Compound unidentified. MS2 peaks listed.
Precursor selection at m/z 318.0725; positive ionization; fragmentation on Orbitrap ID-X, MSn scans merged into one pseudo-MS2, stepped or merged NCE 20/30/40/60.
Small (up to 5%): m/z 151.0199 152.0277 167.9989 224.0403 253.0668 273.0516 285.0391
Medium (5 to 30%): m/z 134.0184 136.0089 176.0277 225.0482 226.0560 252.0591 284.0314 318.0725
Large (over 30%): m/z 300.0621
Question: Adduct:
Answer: [M+H]+
Question: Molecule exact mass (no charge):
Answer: 317.0657
Question: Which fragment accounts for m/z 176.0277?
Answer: C8H6N3S+
Question: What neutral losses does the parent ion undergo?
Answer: H2O (water) to 300.0621
Question: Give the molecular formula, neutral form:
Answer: C15H15N3OS2
Question: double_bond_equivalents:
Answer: 10
Question: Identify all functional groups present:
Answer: alcohol, thioether, benzene ring, thiophene, pyrimidine
Question: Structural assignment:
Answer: CSc1ccc(C(O)CNc2ncnc3ccsc23)cc1
